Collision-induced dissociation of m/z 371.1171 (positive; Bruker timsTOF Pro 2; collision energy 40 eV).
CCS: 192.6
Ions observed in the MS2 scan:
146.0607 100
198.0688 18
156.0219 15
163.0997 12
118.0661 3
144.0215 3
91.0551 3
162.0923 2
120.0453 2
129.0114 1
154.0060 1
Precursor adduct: [M+H]+
Which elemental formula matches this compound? C20H19ClN2O3
Functional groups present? amide, lactam, benzene ring, aryl chloride
Annotated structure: CCC1CN(C(=O)Cc2ccc3c(c2)NC(=O)C3)c2cccc(Cl)c2O1
Exam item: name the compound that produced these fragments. 6-[2-(8-chloro-2-ethyl-3,4-dihydro-2H-1,4-benzoxazin-4-yl)-2-oxoethyl]-2,3-dihydro-1H-indol-2-one
